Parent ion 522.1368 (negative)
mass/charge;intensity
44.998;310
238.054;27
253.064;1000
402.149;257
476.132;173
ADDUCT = [M+HCOO]-
CANDIDATE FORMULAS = C21H23N3O10 (+0.5 ppm), C22H27N3O5S2 (-1.3 ppm), C10H24F5N9O3S2 (+4.7 ppm); 161 CHNOPSFCl formulas within 5 ppm
FORMULA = C22H27N3O5S2
FRAGMENTS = 476.132 C22H26N3O5S2-, 253.064 C11H13N2O3S-
SMILES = N1(CCCC)C(SCC(=O)NCc2cccc(OC)c2OC)=NS(=O)(=O)c2ccccc21
INSTRUMENT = Orbitrap ID-X
COLLISION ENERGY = NCE 15%
